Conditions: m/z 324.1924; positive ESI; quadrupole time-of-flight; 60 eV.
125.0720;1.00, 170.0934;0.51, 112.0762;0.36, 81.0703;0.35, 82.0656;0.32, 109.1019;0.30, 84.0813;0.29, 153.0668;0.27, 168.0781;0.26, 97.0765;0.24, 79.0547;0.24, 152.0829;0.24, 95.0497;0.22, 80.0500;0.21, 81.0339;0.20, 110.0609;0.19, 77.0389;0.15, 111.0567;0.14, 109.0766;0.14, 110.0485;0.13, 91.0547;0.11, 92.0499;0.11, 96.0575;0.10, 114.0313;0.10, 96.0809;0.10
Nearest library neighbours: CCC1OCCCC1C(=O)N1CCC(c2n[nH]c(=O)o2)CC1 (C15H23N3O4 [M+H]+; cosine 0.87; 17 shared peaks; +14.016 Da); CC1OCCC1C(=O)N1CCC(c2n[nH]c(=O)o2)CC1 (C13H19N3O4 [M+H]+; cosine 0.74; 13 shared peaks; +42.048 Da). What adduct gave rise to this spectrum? [M+H]+. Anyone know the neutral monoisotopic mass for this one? 323.1845. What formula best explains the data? C16H25N3O4. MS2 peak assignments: 170.0934 C7H12N3O2+; 153.0668 C7H9N2O2+; 125.0720 C6H9N2O+; 112.0762 C6H10NO+; 109.1019 C8H13+; 84.0813 C5H10N+; 82.0656 C5H8N+; 81.0703 C6H9+. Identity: rac-5-{1-[(2R,3R)-2-(propan-2-yl)oxane-3-carbonyl]piperidin-4-yl}-2,3-dihydro-1,3,4-oxadiazol-2-one. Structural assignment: CC(C)C1OCCCC1C(=O)N1CCC(c2n[nH]c(=O)o2)CC1.
